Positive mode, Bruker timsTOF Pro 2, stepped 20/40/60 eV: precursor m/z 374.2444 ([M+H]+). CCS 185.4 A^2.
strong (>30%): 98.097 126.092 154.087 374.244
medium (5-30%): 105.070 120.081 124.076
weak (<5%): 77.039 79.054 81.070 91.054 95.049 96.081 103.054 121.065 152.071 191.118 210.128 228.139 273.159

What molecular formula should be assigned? C21H31N3O3
Tentative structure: CC1CN(Cc2cccc(CNC(=O)CN3CCCCCC3=O)c2)CCO1
